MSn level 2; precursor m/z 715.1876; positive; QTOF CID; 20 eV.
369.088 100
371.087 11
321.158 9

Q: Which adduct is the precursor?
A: [2M+Na]+
Q: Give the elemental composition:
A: C17H18N2O4S
Q: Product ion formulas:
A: 369.088 C17H18N2NaO4S+
